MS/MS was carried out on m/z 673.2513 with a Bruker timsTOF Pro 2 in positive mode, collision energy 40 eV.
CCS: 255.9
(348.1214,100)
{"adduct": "[2M+Na]+", "formula": "C19H19NO4"}
